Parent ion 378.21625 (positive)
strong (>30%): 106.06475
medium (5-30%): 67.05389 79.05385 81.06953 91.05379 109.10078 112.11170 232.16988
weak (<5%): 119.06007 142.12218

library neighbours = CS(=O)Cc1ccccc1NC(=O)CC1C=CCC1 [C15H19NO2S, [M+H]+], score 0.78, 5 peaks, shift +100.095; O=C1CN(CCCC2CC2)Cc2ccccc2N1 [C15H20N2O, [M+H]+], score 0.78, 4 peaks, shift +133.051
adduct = [M+H]+
neutral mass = 377.2103
formula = C23H27N3O2
fragments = 109.10078 C8H13+; 106.06475 C7H8N+; 91.05379 C7H7+; 79.05385 C6H7+; 67.05389 C5H7+
diagnostic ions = 91.05379 = benzyl/tropylium
smiles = O=C(NC1CCCCCC1CO)C(c1ccccc1)n1cnc2ccccc21
instrument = Orbitrap ID-X
collision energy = NCE 60%
